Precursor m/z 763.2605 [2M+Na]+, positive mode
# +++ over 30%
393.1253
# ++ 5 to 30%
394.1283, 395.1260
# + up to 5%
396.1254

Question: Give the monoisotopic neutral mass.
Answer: 370.1351
Question: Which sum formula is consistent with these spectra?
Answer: C20H22N2O3S
Question: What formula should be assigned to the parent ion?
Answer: C40H44N4NaO6S2+
Question: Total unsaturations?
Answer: 11
Question: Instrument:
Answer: Bruker timsTOF Pro 2
Question: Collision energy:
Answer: 40 eV
Question: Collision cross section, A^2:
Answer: 269.8
